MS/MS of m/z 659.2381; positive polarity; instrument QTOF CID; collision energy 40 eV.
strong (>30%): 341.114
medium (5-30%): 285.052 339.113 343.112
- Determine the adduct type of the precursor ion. [2M+Na]+
- Monoisotopic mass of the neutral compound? 318.1247
- Provide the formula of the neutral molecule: C16H19ClN4O
